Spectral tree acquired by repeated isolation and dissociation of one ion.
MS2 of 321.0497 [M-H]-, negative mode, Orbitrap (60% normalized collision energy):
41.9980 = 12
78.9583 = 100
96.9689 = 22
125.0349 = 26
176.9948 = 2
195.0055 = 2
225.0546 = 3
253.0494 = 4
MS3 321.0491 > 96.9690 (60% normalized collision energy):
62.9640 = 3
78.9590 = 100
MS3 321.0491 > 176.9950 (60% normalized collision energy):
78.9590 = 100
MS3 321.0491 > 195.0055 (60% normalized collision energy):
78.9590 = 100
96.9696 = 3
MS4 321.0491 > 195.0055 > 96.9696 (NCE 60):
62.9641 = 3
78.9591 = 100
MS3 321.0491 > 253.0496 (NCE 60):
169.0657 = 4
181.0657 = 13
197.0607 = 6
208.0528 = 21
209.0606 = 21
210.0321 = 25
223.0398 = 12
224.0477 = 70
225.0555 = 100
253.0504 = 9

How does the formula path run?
C10H14N2O8P- -(C10H12N2O4)-> H2O4P-
{"formula": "C10H15N2O8P", "class": "Nucleosides, nucleotides, and analogues / Pyrimidine nucleotides", "smiles": "Cc1cn(C2CC(O)C(COP(=O)(O)O)O2)c(=O)[nH]c1=O", "name": "5'-Thymidylic acid"}
